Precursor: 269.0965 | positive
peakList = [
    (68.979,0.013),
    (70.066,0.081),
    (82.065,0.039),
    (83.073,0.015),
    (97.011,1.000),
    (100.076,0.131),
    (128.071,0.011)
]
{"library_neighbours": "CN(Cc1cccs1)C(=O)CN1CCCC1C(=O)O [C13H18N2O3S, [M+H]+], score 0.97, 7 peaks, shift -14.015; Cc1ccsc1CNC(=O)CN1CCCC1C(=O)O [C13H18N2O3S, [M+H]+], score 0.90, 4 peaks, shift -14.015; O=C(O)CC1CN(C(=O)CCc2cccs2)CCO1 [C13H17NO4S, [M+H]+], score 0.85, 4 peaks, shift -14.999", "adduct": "[M+H]+", "candidate_formulas": "C12H16N2O3S (+4.0 ppm), C11H18ClFO4 (+5.4 ppm), C12H16F4S (-6.2 ppm), C14H14F2O3 (-7.0 ppm), C14H17ClO3 (+9.7 ppm); 28 CHNOPSFCl formulas within 10 ppm", "formula": "C12H16N2O3S", "diagnostic_ions": "70.066 = pyrrolinium (proline/pyrrolidine immonium)", "smiles": "O=C(CN1CCCC1C(=O)O)NCc1cccs1", "instrument": "Bruker timsTOF Pro 2", "collision_energy": "60 eV"}
